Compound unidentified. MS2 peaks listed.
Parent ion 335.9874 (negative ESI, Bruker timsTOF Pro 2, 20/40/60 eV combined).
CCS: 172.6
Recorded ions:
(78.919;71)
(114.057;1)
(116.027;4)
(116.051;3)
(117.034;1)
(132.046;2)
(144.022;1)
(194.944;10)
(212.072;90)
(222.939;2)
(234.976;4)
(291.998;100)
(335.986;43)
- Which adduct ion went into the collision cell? [M-H]-
- Calc. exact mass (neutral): 336.9950
- Precursor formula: C14H11BrNO4-
- What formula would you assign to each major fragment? 291.998 C13H11BrNO2-, 212.072 C13H10NO2-, 194.944 C8H4BrO-, 116.051 C8H6N-, 116.027 C8H4O-, 78.919 Br-
- Assign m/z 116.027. C8H4O-
- Neutral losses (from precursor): CO2 (carbon dioxide) to 291.998
- Fingerprint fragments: 78.919 = bromide
- Which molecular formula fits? C14H12BrNO4
- What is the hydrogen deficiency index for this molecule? 9
- Does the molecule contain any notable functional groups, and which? carboxylic acid; amide; benzene ring; pyrrolidine; furan; aryl bromide
- Report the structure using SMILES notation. O=C(O)C1CCCN1C(=O)c1cc2cccc(Br)c2o1
